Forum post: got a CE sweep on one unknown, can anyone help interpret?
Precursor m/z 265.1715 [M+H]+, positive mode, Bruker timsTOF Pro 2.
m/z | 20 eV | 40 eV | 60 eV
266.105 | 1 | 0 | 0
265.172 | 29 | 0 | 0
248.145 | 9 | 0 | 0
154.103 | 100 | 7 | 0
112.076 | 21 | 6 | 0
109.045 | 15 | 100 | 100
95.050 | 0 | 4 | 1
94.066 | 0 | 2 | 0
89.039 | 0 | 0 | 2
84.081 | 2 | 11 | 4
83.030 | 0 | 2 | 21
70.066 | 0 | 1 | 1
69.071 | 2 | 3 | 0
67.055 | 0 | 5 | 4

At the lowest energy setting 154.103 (C9H13FN+) is the base peak; at the highest, 109.045 (C7H6F+) is.
Top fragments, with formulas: 154.103 C9H13FN+, 112.076 C6H10NO+, 109.045 C7H6F+, 84.081 C5H10N+
Identify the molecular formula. C15H21FN2O
Known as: 2-amino-N-ethyl-N-[(3-fluorophenyl)methyl]cyclopentane-1-carboxamide
Deduced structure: CCN(Cc1cccc(F)c1)C(=O)C1CCCC1N
